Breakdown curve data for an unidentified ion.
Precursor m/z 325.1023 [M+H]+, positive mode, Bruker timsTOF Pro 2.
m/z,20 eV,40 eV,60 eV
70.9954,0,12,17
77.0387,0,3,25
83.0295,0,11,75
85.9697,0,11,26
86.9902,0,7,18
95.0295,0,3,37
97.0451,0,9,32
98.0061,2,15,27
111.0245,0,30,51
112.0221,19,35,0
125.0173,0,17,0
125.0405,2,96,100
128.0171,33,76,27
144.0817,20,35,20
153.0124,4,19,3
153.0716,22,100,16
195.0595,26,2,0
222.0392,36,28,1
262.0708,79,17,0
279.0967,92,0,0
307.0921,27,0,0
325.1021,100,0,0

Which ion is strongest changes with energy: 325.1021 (C15H18FN2O3S+) at the low end, 125.0405 (C7H6FO+) at the high end.
Q: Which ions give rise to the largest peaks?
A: 307.0921 C15H16FN2O2S+; 279.0967 C14H16FN2OS+; 153.0716 C9H10FO+; 125.0405 C7H6FO+; 125.0173 C5H5N2S+; 112.0221 C5H6NS+; 111.0245 C6H4FO+; 98.0061 C4H4NS+
Q: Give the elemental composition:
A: C15H17FN2O3S
Q: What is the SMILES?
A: CCC(Oc1ccccc1F)C(=O)NCc1nc(CO)cs1
